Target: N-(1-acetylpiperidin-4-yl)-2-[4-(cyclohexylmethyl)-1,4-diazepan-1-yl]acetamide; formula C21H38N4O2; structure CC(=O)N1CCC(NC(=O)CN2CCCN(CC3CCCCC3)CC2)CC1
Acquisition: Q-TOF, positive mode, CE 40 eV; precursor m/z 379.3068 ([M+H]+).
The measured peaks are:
- 30-100%: 209.202 [C13H25N2+], 379.307 [C21H39N4O2+]
- 5-30%: 70.065 [C4H8N+], 72.081 [C4H10N+], 84.081 [C5H10N+], 98.097 [C6H12N+], 113.107 [C6H13N2+], 124.076 [C7H10NO+], 126.128 [C8H16N+], 140.144 [C9H18N+], 152.144 [C10H18N+], 154.160 [C10H20N+], 155.118 [C8H15N2O+], 164.144 [C11H18N+], 166.160 [C11H20N+], 181.171 [C11H21N2+], 240.171 [C12H22N3O2+]
- 0-5%: 138.128 [C9H16N+], 178.160 [C12H20N+], 351.276 [C19H35N4O2+]
